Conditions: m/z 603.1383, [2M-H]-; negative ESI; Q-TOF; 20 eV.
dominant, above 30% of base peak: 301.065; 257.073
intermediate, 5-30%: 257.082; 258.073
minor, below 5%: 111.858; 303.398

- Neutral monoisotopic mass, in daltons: 302.0725
- Which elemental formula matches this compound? C15H14N2O3S
- Precursor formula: C30H27N4O6S2-
